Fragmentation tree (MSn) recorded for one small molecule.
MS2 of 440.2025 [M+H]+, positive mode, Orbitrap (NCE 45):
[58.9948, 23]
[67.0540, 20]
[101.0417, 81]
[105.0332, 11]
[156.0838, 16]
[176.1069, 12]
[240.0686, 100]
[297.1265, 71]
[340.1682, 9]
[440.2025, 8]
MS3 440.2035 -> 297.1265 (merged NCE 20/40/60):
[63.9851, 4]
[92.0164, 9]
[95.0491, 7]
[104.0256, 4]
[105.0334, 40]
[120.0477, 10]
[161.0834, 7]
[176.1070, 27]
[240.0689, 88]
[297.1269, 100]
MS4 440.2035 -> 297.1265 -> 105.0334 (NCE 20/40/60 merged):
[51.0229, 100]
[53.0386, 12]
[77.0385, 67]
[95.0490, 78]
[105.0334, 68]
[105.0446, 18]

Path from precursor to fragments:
C21H34N3O3S2+ -(C7H13NS)-> C14H21N2O3S+ -(C7H16N2O2S)-> C7H5O+
{"formula": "C21H33N3O3S2", "smiles": "CCN(CC)S(=O)(=O)c1ccc(C(=O)N2CCCN(C3CCSCC3)CC2)cc1"}
